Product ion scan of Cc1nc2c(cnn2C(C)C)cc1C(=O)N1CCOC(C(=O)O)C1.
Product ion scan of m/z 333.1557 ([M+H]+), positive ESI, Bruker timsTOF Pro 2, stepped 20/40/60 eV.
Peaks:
M/Z,Abundance,ion
78.0348,30,
105.0455,151,
132.0561,506,C7H6N3+
160.0508,744,C8H6N3O+
162.0666,144,C8H8N3O+
202.0978,151,C11H12N3O+
263.1146,22,C12H15N4O3+
291.1092,226,C13H15N4O4+
333.1564,999,C16H21N4O4+
CCS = 179.0
